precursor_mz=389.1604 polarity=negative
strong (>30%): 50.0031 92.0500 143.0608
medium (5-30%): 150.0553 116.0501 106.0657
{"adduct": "[M-H]-", "formula": "C22H22N4O3", "fragments": "143.0608 C9H7N2-; 116.0501 C8H6N-; 106.0657 C7H8N-; 50.0031 C3N-", "smiles": "Cc1c(NC(=O)c2cnn(-c3ccccc3)c2)cccc1C(=O)N1CCOCC1", "instrument": "Orbitrap ID-X", "collision_energy": "60% (normalized)"}
